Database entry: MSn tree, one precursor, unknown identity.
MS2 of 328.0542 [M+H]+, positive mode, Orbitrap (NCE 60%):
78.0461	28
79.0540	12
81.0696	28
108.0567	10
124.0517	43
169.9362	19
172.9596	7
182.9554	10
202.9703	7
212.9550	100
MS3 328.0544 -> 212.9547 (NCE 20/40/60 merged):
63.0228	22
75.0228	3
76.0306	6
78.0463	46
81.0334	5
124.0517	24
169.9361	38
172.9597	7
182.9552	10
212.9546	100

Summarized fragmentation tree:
C14H19BrNO3+ -(C6H13NO)-> C8H6BrO2+
formula: C14H18BrNO3
smiles: COc1ccc(Br)c(C(=O)NCC2(O)CCCC2)c1
